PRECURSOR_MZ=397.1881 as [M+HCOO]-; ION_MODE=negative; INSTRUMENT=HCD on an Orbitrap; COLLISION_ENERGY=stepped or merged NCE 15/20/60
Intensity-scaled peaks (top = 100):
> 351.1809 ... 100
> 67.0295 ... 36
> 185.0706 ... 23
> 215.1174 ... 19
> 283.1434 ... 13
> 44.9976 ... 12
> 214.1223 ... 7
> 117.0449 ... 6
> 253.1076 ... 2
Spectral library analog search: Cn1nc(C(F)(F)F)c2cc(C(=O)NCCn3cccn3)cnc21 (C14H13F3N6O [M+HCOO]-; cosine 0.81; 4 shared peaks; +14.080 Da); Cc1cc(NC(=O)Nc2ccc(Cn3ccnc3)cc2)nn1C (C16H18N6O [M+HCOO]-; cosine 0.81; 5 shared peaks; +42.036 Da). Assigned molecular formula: C20H24N4O2. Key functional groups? amide; benzene ring; pyrazole. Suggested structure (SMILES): Cc1oc(-c2ccc(NC(=O)CC(C)(C)C)cc2)nc1Cn1cccn1. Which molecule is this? 3,3-DIMETHYL-N-(4-{5-METHYL-4-[(1H-PYRAZOL-1-YL)METHYL]-1,3-OXAZOL-2-YL}PHENYL)BUTANAMIDE.
